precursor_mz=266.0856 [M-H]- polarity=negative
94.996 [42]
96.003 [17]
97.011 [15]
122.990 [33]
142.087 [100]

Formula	C13H17NO3S
Precursor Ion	C13H16NO3S-
Smiles	O=C(O)CC1CCN(C(=O)Cc2cccs2)CC1
Instrument	Orbitrap ID-X
Collision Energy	NCE 60%
